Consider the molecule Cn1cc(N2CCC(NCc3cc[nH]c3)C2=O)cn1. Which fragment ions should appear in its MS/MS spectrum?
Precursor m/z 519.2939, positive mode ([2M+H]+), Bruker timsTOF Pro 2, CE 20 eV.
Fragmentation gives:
80.0499: 7 [C5H6N+];
181.1096: 12 [C8H13N4O+];
193.1092: 10 [C9H13N4O+];
260.1514: 100 [C13H18N5O+]
Collision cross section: 232.6
